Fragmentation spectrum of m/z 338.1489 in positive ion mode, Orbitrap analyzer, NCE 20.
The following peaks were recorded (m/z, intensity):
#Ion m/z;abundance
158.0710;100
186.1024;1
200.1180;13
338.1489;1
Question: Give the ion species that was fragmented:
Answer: [M+H]+
Question: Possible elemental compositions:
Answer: C14H19F4N3O2 (+0.8 ppm), C11H20F5N3O3 (-2.5 ppm), C19H19N3O3 (-3.0 ppm), C13H24ClN3O5 (+3.5 ppm), C13H24ClF4NO2 (-4.6 ppm); 24 CHNOPSFCl formulas within 5 ppm
Question: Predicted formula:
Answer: C19H19N3O3
Question: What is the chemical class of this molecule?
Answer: Organooxygen compounds / Carbonyl compounds
Question: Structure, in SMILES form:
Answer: CC(C)n1nccc1-c1ncccc1COc1cccc(O)c1C=O
Question: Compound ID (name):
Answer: Voxelotor
